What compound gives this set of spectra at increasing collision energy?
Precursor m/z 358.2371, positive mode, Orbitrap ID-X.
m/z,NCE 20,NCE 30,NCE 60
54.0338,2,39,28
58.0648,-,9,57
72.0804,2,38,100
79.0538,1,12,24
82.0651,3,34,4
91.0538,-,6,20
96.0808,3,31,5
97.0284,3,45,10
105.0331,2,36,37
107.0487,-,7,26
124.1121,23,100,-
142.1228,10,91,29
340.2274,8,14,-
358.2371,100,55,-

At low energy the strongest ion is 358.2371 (C22H32NO3+), but at high energy 72.0804 (C4H10N+) outgrows it.
1. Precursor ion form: [M+H]+
2. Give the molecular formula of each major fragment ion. 340.2274 C22H30NO2+, 142.1228 C8H16NO+, 124.1121 C8H14N+, 107.0487 C7H7O+, 105.0331 C7H5O+, 97.0284 C5H5O2+, 96.0808 C6H10N+, 91.0538 C7H7+
3. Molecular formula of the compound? C22H31NO3
4. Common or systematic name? oxybutynin
5. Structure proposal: CCN(CC)CC#CCOC(=O)C(O)(c1ccccc1)C1CCCCC1
